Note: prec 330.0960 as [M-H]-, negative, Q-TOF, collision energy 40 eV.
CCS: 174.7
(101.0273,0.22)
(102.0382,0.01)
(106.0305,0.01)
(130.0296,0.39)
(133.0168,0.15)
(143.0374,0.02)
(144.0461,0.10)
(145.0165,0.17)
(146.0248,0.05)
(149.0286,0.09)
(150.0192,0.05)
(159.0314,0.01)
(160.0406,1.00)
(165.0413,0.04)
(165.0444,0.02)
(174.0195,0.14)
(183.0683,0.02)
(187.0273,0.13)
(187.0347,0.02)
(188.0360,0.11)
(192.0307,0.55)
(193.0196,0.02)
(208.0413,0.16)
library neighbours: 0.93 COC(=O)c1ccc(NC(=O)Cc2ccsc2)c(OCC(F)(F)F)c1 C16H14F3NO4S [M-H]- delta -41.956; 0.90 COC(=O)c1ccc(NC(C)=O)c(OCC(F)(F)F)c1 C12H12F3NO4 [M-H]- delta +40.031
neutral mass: 331.1031
candidate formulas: C15H16F3NO4 (+0.4 ppm), C13H13N7O4 (+1.1 ppm), C11H26NO4PS2 (-2.4 ppm), C18H18FNO2S (-2.9 ppm), C13H14ClN9 (-8.4 ppm); 64 CHNOPSFCl formulas within 10 ppm
formula: C15H16F3NO4
fragments: 192.0307 C9H6NO4-; 160.0406 C9H6NO2-; 130.0296 C8H4NO-
groups: ester; amide; methoxy; benzene ring; trifluoromethyl
smiles: COC(=O)c1ccc(NC(=O)C2CCC2)c(OCC(F)(F)F)c1
name: methyl 4-cyclobutaneamido-3-(2,2,2-trifluoroethoxy)benzoate
